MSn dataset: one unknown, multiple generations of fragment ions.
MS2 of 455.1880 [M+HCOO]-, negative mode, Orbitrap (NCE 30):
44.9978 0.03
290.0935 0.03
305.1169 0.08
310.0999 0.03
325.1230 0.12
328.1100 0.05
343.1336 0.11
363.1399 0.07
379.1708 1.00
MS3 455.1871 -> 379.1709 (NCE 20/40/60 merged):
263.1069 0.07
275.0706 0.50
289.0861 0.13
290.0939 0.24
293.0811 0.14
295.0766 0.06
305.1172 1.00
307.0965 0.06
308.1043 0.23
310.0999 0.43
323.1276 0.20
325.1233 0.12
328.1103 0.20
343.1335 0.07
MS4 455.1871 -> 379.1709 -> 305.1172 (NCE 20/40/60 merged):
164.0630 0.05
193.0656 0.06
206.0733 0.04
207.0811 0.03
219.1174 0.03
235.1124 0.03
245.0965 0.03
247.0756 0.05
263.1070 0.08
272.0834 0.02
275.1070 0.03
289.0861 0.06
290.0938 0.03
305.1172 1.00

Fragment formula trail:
C23H29F2O7- -(C2H4O3)-> C21H25F2O4-
From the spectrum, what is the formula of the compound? C22H28F2O5. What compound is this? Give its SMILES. CC1CC2C3CC(F)C4=CC(=O)C=CC4(C)C3(F)C(O)CC2(C)C1(O)C(=O)CO.
